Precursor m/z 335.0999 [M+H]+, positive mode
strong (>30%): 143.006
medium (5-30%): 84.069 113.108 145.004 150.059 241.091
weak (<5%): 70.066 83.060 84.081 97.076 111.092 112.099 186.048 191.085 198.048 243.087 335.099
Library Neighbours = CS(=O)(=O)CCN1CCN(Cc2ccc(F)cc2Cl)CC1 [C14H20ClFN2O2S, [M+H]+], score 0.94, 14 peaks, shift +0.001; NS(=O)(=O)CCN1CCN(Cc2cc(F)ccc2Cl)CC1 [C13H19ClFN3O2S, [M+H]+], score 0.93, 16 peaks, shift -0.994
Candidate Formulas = C14H20ClFN2O2S (+2.5 ppm), C12H22ClF2O4P (+4.2 ppm), C9H15ClN8O4 (+6.4 ppm); 90 CHNOPSFCl formulas within 10 ppm
Formula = C14H20ClFN2O2S
Precursor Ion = C14H21ClFN2O2S+
Smiles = CS(=O)(=O)CCN1CCN(Cc2ccc(Cl)c(F)c2)CC1
Instrument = Bruker timsTOF Pro 2
Collision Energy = 40 eV
Ccs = 170.9
